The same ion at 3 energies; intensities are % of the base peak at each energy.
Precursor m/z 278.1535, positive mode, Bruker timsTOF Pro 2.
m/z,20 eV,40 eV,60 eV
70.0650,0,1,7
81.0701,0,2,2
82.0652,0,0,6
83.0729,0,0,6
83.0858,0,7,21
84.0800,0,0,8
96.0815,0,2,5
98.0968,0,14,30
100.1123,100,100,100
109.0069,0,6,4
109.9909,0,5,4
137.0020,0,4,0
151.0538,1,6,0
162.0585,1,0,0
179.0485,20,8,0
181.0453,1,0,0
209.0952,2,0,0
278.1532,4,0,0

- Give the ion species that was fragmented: [M+H]+
- Anyone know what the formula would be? C11H23N3O3S
- Give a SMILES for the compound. CCCNC(=O)CNS(=O)(=O)N1CCCCC1C
- Proposed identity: 2-{[(2-methylpiperidin-1-yl)sulfonyl]amino}-N-propylacetamide
